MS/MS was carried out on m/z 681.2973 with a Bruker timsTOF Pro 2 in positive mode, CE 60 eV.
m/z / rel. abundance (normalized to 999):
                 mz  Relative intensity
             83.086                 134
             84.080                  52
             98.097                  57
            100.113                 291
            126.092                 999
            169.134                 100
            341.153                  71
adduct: [2M+H]+
formula: C16H24N2O4S
precursor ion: C32H49N4O8S2+
diagnostic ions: 84.080 = tetrahydropyridinium (piperidine type)
smiles: CC1CCCN(C(=O)NCCOc2ccc(S(C)(=O)=O)cc2)C1
